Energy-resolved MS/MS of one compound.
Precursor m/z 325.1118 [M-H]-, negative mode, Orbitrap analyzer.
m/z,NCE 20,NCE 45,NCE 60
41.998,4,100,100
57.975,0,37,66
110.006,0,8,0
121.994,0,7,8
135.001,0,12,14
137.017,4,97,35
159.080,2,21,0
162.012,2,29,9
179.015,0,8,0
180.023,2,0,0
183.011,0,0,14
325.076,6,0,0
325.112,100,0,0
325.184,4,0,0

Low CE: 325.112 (C17H17N4OS-) most intense. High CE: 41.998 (CNO-) most intense.
Fragment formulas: 162.012 C7H4N3S-; 137.017 C6H5N2S-; 135.001 C6H3N2S-; 41.998 CNO-. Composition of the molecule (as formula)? C17H18N4OS. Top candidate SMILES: Cc1nc2sccn2c1C(=O)NN=Cc1ccc(C(C)C)cc1. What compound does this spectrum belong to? N'-(4-isopropylbenzylidene)-6-methylimidazo[2,1-b][1,3]thiazole-5-carbohydrazide.
